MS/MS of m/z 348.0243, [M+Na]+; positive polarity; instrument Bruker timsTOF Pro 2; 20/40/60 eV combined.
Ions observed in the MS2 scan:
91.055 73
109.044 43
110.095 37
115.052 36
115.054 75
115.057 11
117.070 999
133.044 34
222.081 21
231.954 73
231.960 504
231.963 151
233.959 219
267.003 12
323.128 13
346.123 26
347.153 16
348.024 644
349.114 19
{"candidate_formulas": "C7H15Cl2F2N5OS (+2.6 ppm), C15H13ClFNO2S (+3.5 ppm), C8H12F4NO6P (+3.8 ppm), C10H14Cl2FN5S (+6.1 ppm), C18H9F2NOS (-6.8 ppm); 91 CHNOPSFCl formulas within 10 ppm", "formula": "C15H13ClFNO2S", "groups": "sulfonamide, benzene ring, aryl fluoride, aryl chloride", "smiles": "O=S(=O)(NC1CCc2ccccc21)c1ccc(Cl)cc1F"}
